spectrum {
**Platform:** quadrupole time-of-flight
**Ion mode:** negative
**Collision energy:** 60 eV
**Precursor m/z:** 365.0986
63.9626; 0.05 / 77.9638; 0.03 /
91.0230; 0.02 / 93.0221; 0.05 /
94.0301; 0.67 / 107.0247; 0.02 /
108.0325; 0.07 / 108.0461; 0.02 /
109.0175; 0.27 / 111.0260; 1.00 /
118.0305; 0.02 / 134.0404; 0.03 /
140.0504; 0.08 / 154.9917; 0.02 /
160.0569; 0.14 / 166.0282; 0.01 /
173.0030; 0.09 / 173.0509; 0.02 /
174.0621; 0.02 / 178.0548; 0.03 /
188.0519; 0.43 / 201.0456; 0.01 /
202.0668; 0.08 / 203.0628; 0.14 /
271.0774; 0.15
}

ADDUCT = [M-H]-
NEUTRAL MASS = 366.1050
FORMULA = C17H19FN2O4S
SMILES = CC1(NS(=O)(=O)c2cccnc2Oc2ccc(F)cc2)CCOCC1
